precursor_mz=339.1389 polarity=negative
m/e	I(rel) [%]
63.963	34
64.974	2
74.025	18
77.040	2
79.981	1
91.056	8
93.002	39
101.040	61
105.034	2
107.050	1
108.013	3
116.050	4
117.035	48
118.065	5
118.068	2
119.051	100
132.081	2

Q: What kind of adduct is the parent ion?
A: [M-H]-
Q: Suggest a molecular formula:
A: C16H24N2O4S
Q: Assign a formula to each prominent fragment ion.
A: 119.051 C8H7O-, 118.065 C8H8N-, 117.035 C8H5O-, 116.050 C8H6N-, 101.040 C8H5-, 93.002 C2H5O2S-, 91.056 C7H7-, 63.963 O2S-
Q: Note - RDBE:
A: 6
Q: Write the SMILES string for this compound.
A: CCS(=O)(=O)NCC(=O)N1CC(c2ccccc2)OCC1(C)C
Q: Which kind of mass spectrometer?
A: Bruker timsTOF Pro 2
Q: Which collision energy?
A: 60 eV
Q: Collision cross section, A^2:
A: 179.1
